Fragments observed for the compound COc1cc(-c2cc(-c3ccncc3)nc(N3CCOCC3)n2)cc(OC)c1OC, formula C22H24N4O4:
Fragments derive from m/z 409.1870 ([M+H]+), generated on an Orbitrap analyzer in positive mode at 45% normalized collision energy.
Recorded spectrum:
Mass	320.1631	348.1583	351.1462	365.1604	375.1458	379.1408	393.1559	409.1882
intensity	137	999	134	124	140	542	304	421
